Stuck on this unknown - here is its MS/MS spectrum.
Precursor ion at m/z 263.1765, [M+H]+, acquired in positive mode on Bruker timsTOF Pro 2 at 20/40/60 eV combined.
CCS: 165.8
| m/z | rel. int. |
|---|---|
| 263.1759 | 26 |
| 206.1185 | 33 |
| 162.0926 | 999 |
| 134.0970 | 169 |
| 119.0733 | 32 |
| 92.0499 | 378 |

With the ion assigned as [M+H]+, the free molecule has mass 263.1765 - 1.0073 = 262.1692.
Q: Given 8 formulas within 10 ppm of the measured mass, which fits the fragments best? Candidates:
C8H22N8S +1.6 ppm, 2%
C15H22N2O2 +4.2 ppm, 100%
C10H23ClN6 +7.4 ppm, 64%
Assigned: C15H22N2O2; ppm error +4.2; rings + double bonds 6.
Subformula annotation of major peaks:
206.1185 C12H16NO2+, loss of C3H7N
162.0926 C10H12NO+, loss of C5H11NO
134.0970 C9H12N+, loss of C6H11NO2
119.0733 C8H9N+, loss of C7H14NO2
92.0499 C6H6N+, loss of C9H17NO2
Fragmentation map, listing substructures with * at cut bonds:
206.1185 *c1cccc(C(=O)N(CCO)C2CC2)c1
162.0926 *C(=O)c1cccc(NC(C)C)c1
134.0970 *c1cccc(NC(C)C)c1
92.0499 *Nc1cccc(*)c1
Structure: CC(C)Nc1cccc(C(=O)N(CCO)C2CC2)c1 (C15H22N2O2).
